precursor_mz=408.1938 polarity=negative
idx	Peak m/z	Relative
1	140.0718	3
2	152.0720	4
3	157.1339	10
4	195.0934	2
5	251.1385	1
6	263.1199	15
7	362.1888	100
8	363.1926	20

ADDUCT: [M+HCOO]-
FORMULA: C19H26FN3O3
FRAGMENTS: 362.1888 C19H25FN3O3-; 263.1199 C14H16FN2O2-; 157.1339 C8H17N2O-
NEUTRAL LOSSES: CH2O2 (formic acid from the adduct) to 362.1888
SMILES: CCN(CC(=O)NC(C)(C)C)C(=O)C1CC(=O)N(c2ccccc2F)C1
INSTRUMENT: Bruker timsTOF Pro 2
COLLISION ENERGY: 20 eV
CCS: 198.0
